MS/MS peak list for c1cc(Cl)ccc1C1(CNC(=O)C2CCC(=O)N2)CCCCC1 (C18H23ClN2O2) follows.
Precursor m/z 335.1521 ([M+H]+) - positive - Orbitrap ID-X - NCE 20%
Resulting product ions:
S > 30 %: m/z 335.152 [C18H24ClN2O2+], 224.120 [C13H19ClN+], 129.066 [C5H9N2O2+], 125.015 [C7H6Cl+], 84.044 [C4H6NO+]
M 5–30 %: m/z 207.094 [C13H16Cl+], 139.031 [C8H8Cl+]
W ≤ 5 %: m/z 95.085 [C7H11+]
